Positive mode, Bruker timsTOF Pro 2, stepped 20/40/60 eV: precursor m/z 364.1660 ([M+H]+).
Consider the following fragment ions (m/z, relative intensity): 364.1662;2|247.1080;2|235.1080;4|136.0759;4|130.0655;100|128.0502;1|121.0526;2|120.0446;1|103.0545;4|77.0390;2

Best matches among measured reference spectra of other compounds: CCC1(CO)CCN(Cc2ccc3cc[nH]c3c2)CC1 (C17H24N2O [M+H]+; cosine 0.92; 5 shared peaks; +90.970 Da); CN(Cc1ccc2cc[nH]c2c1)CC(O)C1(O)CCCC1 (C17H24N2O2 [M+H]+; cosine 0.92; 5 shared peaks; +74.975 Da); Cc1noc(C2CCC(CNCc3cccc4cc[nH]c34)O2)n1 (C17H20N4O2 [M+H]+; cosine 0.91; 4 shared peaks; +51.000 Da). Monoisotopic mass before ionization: 363.1583. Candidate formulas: C15H26ClF4NO2 (-0.3 ppm), C21H21N3O3 (+1.2 ppm), C12H27ClFN3O6 (+4.1 ppm), C10H27Cl2N7O3 (+9.6 ppm); 71 CHNOPSFCl formulas within 10 ppm. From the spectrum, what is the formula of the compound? C21H21N3O3. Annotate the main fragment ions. 235.1080 C12H15N2O3+; 136.0759 C8H10NO+; 130.0655 C9H8N+. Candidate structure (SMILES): COc1ccccc1N1CC(C(=O)NCc2cc3ccccc3[nH]2)CC1=O.
